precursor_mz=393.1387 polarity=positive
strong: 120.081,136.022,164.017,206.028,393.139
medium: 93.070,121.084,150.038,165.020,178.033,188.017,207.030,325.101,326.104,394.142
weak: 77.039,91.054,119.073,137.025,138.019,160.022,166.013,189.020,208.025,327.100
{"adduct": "[M+H]+", "neutral_mass": "392.1307", "candidate_formulas": "C17H29Cl2F3S (-1.2 ppm), C21H20N4O2S (+1.9 ppm), C24H22FO2P (-6.9 ppm), C14H27Cl2FN2O5 (+8.5 ppm), C17H16N10S (+8.7 ppm); 153 CHNOPSFCl formulas within 10 ppm", "formula": "C21H20N4O2S", "smiles": "c1cc(Cn2ccnc2)ccc1CNC(=O)CC1Sc2ccccc2NC1=O", "instrument": "Bruker timsTOF Pro 2", "collision_energy": "stepped 20/40/60 eV", "ccs": "190.5"}
